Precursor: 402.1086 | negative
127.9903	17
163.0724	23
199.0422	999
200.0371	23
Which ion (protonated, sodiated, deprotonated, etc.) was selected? [M-H]-
What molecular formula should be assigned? C20H19F2N3O2S
Can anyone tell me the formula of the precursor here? C20H18F2N3O2S-
Count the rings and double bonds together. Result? 12
Identify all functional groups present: thioether; benzene ring; aryl fluoride
Structure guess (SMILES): O=c1[nH]nc(SC(c2ccc(F)cc2)c2ccc(F)cc2)n1CC1CCCO1
Name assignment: 3-{[bis(4-fluorophenyl)methyl]sulfanyl}-4-[(oxolan-2-yl)methyl]-4,5-dihydro-1H-1,2,4-triazol-5-one
Instrument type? Bruker timsTOF Pro 2
CE: 60 eV
Collision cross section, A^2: 195.4
